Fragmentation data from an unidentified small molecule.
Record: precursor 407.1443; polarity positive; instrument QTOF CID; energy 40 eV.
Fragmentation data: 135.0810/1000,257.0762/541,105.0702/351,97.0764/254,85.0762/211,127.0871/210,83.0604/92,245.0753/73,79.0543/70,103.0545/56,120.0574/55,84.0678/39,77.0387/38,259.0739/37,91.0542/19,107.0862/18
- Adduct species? [M+H]+
- Formula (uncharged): C20H23FN2O4S
- Elucidated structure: S(=O)(=O)(c1ccc(F)cc1)N1CCN(C(=O)COc2ccccc2CC)CC1
- Title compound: 2-(2-ethylphenoxy)-1-[4-(4-fluorobenzenesulfonyl)piperazin-1-yl]ethan-1-one
